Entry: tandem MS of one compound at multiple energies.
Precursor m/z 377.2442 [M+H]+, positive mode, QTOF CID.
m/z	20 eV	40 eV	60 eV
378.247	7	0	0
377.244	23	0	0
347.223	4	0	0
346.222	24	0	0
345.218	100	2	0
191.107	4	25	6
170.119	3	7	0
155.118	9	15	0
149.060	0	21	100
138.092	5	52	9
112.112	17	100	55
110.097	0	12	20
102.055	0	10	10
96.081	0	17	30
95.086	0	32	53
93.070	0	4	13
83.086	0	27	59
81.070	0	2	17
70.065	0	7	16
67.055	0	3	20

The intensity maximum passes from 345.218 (C20H29N2O3+) at low energy to 149.060 (C9H9O2+) at high energy.
fragments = 345.218 C20H29N2O3+; 191.107 C12H15O2+; 155.118 C8H15N2O+; 149.060 C9H9O2+; 138.092 C8H12NO+; 112.112 C7H14N+; 110.097 C7H12N+; 96.081 C6H10N+
formula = C21H32N2O4
smiles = COC1(C)CCCN(C(=O)NCC(C)(C)c2ccc3c(c2)OCCO3)CC1
